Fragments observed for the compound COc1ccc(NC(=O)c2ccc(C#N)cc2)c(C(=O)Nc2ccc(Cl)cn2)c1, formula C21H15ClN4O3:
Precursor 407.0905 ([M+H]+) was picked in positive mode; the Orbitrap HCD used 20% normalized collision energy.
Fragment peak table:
moderate: 329.0776
intense: 129.0211 [C5H6ClN2+]	279.0768 [C16H11N2O3+]
